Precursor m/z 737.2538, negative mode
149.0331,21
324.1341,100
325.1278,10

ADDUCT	[2M-H]-
NEUTRAL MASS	369.1300
FORMULA	C17H18F3N3O3
SMILES	Cc1cn(C(C)(C)C(=O)Nc2cccc(CC(=O)O)c2)nc1C(F)(F)F
INSTRUMENT	Bruker timsTOF Pro 2
COLLISION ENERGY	60 eV
CCS	259.2
